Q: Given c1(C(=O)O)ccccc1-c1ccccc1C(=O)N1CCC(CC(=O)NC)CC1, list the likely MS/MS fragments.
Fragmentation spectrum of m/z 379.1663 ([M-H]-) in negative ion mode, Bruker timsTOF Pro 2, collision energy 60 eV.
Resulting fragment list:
|Peak m/z|I(rel)|ion|
|:---|:---|:---|
|155.1189|999|C8H15N2O-|
|153.0700|154|C12H9-|
|153.1019|134|C8H13N2O-|
|179.0509|102||
|126.0904|101|C7H12NO-|
|72.0461|90|C3H6NO-|
|124.0755|62|C7H10NO-|
|96.0816|39|C6H10N-|
Ion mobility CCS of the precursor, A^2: 186.5
